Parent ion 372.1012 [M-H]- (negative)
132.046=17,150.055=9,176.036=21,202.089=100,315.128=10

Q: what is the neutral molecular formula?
C20H20ClNO4
Tentative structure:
O=C(O)c1cccc(CNC(=O)C2(c3ccccc3Cl)CCOCC2)c1
Instrument:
Bruker timsTOF Pro 2
Which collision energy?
40 eV
Collision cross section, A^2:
189.4
